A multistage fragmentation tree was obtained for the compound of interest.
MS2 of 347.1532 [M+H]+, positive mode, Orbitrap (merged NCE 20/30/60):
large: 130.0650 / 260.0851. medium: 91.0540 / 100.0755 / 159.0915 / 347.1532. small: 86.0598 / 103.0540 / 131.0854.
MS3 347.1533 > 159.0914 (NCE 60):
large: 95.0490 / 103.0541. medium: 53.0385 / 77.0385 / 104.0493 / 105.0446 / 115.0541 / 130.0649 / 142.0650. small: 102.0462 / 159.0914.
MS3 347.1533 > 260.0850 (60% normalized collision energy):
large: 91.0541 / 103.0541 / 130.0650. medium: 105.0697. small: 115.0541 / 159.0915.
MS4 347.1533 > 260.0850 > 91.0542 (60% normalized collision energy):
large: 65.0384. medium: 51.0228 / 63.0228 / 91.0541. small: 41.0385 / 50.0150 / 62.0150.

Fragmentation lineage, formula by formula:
C17H23N4O2S+ -(C4H9NO)-> C13H14N3OS+ -(C6H7N3OS)-> C7H7+
Question: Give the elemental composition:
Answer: C17H22N4O2S
Question: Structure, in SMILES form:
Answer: c1ccccc1CCc1nnc(SCC(=O)N2CCOCC2)n1C
